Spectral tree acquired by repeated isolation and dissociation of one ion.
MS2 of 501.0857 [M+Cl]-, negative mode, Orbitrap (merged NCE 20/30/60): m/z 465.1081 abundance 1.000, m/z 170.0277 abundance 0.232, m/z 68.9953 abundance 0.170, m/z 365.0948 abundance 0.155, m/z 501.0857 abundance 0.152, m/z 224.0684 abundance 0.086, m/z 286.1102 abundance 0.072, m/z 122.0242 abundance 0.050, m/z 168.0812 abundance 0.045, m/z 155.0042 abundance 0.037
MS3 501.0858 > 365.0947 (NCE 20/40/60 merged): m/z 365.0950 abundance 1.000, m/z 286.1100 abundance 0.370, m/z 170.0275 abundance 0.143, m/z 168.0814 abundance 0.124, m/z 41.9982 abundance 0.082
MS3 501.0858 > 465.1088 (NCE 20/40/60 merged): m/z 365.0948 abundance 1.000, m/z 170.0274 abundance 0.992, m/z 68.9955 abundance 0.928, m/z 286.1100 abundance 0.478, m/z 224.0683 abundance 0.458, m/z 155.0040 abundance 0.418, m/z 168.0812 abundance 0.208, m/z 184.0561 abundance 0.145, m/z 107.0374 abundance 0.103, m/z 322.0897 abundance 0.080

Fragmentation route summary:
C22H21ClF3N2O4S- -(ClH)-> C22H20F3N2O4S-
From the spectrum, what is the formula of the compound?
C22H21F3N2O4S
Can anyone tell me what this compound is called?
Esaxerenone
Annotation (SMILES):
Cc1c(C(=O)Nc2ccc(S(C)(=O)=O)cc2)cn(CCO)c1-c1ccccc1C(F)(F)F
